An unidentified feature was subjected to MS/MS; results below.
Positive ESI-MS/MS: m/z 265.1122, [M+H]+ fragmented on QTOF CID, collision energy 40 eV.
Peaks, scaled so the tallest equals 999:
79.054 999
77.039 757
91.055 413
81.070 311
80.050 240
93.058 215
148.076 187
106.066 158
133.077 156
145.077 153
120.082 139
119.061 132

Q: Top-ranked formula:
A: C12H16N4OS
Q: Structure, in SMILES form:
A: n1nn(Cc2noc3c2CCCC3)cc1CSC
